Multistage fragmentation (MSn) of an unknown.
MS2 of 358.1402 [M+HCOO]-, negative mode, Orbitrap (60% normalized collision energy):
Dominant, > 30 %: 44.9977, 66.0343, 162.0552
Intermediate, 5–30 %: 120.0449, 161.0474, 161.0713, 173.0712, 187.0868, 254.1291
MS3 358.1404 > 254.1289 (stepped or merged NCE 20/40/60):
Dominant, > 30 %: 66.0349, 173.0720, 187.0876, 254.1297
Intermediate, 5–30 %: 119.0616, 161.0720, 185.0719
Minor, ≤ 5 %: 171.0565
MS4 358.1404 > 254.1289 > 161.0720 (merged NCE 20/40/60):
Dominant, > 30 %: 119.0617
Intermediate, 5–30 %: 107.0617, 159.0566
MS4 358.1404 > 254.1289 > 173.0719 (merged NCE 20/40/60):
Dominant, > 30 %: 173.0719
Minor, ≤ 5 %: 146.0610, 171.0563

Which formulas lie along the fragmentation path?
C18H20N3O5- -(C3H4O4)-> C15H16N3O- -(C6H7N)-> C9H9N2O-
C18H20N3O5- -(C3H4O4)-> C15H16N3O- -(C5H7N)-> C10H9N2O-
{"formula": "C17H19N3O3", "smiles": "O=C(COc1ccc2c(c1)NC(=O)CC2)NCCn1cccc1"}
